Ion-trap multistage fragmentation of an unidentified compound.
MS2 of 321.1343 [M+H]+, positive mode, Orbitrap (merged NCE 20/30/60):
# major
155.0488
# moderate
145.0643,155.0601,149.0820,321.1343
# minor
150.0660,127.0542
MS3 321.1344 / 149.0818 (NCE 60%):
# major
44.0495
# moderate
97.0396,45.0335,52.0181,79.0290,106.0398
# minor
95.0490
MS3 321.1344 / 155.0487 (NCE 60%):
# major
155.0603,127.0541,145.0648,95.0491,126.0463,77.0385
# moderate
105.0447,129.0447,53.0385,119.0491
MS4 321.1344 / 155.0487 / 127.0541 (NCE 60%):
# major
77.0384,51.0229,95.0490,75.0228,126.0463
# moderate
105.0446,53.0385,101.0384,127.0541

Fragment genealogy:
C18H17N4O2+, minus C11H8O2 gives C7H9N4+
C18H17N4O2+, minus C7H10N4O gives C11H7O+, minus CO gives C10H7+
Question: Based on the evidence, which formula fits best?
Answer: C18H16N4O2
Question: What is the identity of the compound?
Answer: N-[2-(2-naphthoylamino)ethyl]-2-pyrazinecarboxamide
Question: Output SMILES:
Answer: O=C(NCCNC(=O)c1cnccn1)c1ccc2ccccc2c1
